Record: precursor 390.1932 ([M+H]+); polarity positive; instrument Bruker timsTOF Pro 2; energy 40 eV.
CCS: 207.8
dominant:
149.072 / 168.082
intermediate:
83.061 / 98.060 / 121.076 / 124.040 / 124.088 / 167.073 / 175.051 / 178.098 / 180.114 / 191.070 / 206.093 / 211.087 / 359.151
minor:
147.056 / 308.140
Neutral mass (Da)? 389.1852. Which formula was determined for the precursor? C22H24N5O2+. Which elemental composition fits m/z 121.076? C7H9N2+. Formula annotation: C22H23N5O2. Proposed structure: CN1C(=O)CC(C(=O)NCc2ccc(-c3ccncc3)cc2)C1c1nccn1C.
